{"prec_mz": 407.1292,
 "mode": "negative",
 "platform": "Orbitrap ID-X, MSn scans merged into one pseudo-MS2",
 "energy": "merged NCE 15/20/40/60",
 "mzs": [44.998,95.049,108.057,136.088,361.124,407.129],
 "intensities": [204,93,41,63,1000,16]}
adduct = [M+HCOO]-
formula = C18H20ClFN4O
smiles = Cc1nnc2n1CC(C(=O)NCC1(c3ccc(F)cc3Cl)CC1)CC2
